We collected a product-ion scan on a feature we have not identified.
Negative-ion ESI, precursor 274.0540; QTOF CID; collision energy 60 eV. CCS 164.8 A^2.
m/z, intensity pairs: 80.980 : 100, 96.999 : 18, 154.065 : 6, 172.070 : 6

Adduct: [M-H]-
Formula: C14H13NO3S
Smiles: Cc1ccc(C)c(C(=O)Nc2cc(C(=O)O)cs2)c1
